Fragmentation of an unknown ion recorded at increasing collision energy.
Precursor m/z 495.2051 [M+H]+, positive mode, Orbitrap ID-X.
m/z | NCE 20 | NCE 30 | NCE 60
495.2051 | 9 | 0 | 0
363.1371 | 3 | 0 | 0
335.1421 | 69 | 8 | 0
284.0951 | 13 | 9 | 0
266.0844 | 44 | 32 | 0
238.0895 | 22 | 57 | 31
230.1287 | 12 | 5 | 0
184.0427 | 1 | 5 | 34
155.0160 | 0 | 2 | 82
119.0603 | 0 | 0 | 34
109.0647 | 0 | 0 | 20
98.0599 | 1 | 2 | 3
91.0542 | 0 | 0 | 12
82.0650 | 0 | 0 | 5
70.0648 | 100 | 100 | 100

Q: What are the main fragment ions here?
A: 335.1421 C17H23N2O3S+; 266.0844 C13H16NO3S+; 238.0895 C12H16NO2S+; 230.1287 C13H16N3O+; 184.0427 C8H10NO2S+; 155.0160 C7H7O2S+; 119.0603 C7H7N2+; 109.0647 C7H9O+
Q: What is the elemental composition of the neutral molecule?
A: C26H30N4O4S
Q: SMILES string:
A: c1(-c2ccccc2C)noc(C2CCCN2C(=O)C2CCCN(S(=O)(=O)c3ccc(C)cc3)C2)n1
Q: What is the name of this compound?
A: 1-(4-METHYLBENZENESULFONYL)-3-{2-[3-(2-METHYLPHENYL)-1,2,4-OXADIAZOL-5-YL]PYRROLIDINE-1-CARBONYL}PIPERIDINE
